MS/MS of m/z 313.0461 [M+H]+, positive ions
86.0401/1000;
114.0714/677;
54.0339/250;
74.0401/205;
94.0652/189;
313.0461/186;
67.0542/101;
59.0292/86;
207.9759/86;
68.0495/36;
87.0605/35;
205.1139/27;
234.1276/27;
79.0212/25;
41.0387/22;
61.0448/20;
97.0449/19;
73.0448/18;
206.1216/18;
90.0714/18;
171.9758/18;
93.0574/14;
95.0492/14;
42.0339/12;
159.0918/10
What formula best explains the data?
C12H14BrFN4
What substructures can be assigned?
secondary amine; benzene ring; aryl bromide
SMILES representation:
FCCCNCc1cn(-c2ccccc2Br)nn1
Which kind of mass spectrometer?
Orbitrap ID-X
Collision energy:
NCE 20%
